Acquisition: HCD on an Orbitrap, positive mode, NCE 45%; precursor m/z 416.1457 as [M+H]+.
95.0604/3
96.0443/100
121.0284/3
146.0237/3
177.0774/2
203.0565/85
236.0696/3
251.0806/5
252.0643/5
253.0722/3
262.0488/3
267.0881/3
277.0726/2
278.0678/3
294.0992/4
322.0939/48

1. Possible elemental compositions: C18H21ClF3N5O (-0.6 ppm), C21H17N7O3 (-2.1 ppm), C12H25N5O9S (+2.7 ppm); 82 CHNOPSFCl formulas within 5 ppm
2. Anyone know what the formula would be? C21H17N7O3
3. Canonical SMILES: Cc1c(C(=O)Nc2cccc(C(=O)Nc3ccncc3)c2)cnn1-c1ccc(=O)[nH]n1
